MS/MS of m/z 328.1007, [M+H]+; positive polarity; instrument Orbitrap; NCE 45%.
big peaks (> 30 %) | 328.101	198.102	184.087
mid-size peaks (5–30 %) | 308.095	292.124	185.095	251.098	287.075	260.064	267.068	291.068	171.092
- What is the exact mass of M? 327.0939
- Formula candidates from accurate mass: C11H23ClN3O2PS (-0.9 ppm), C18H15ClFN3 (-1.3 ppm), C16H19F2NS2 (+2.2 ppm); 32 CHNOPSFCl formulas within 5 ppm
- What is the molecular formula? C18H15ClFN3
- SMILES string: Cc1ccc2c(c1)-c1cc(C)nn1C(c1c(F)cccc1Cl)N2
